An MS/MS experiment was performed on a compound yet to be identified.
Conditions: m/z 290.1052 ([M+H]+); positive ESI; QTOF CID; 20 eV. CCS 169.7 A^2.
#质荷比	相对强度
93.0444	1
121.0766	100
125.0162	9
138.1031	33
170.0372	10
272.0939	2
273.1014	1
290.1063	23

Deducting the [M+H]+ adduct from the precursor gives 290.1052 - 1.0073 = 289.0979 Da.
Taking C15H16ClN3O from the 33 candidates at 10 ppm (-0.9 ppm error, RDBE 9).
MS2 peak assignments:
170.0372 C8H9ClNO+, loss of C7H8N2
138.1031 C7H12N3+, loss of C8H5ClO
125.0162 C7H6Cl+, loss of C8H11N3O; chlorobenzyl
121.0766 C7H9N2+, loss of C8H8ClNO
Formula C15H16ClN3O - structure Cc1nccnc1C(C)NC(=O)Cc1ccc(Cl)cc1.
A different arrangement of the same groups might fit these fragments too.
